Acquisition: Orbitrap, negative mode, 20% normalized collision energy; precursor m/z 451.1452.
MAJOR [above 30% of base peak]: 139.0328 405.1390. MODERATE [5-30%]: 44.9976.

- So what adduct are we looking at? [M+HCOO]-
- Neutral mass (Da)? 406.1463
- Formula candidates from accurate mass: C16H21F3N4O5 (+1.5 ppm), C22H22N4O2S (+1.6 ppm), C21H24ClFN2O3 (+2.6 ppm), C13H28ClFN4O5S (+4.2 ppm), C17H28ClF4O2P (+4.5 ppm); 80 CHNOPSFCl formulas within 5 ppm
- Provide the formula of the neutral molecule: C22H22N4O2S
- Write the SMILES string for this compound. Cc1cc(C)nc(SCc2ccc(C(=O)NCCc3c[nH]c4ccccc34)o2)n1
